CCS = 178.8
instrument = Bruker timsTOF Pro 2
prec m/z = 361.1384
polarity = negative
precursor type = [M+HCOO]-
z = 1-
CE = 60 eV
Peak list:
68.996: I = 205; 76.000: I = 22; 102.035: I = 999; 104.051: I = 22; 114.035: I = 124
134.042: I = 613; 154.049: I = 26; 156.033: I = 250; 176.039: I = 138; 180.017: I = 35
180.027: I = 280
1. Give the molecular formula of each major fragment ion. 180.027 C9H4F2NO-; 134.042 C8H5FN-; 102.035 C7H4N-
2. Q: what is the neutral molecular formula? C15H19F3N2O2
3. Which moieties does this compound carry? urea; benzene ring; trifluoromethyl
4. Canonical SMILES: CC1(NC(=O)NC(c2ccccc2)C(F)(F)F)CCOCC1
5. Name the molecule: 3-(4-methyloxan-4-yl)-1-(2,2,2-trifluoro-1-phenylethyl)urea
